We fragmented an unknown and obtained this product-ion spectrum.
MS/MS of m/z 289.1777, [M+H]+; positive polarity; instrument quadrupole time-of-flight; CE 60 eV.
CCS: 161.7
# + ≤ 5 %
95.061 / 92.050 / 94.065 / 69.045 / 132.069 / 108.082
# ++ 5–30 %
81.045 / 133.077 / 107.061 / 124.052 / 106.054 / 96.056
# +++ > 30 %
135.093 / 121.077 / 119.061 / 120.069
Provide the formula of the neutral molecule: C14H20N6O. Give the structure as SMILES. CN(CC1CCn2ccnc2C1)C(=O)Nc1ccn(C)n1.
